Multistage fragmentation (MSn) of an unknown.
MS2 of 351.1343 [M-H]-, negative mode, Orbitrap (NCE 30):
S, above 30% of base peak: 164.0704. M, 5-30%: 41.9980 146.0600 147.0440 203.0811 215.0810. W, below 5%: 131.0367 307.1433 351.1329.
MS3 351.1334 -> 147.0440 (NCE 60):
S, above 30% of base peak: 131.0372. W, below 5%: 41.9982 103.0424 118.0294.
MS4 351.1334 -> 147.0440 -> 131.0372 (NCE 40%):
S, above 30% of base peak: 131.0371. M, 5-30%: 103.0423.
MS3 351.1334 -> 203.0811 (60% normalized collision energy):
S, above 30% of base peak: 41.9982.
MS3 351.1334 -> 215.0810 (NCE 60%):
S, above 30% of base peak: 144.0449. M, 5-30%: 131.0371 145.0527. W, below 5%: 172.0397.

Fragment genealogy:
C20H19N2O4- -(C9H8O2)-> C11H11N2O2-
C20H19N2O4- -(C8H8O2)-> C12H11N2O2-
What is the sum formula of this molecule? C20H20N2O4. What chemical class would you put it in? Amino acids, peptides, and analogues. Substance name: (2S)-2-))2-(5-methoxyindol-1-yl)acetyl(amino(-3-phenylpropanoic acid. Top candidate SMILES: COc1ccc2c(ccn2CC(=O)NC(Cc2ccccc2)C(=O)O)c1.
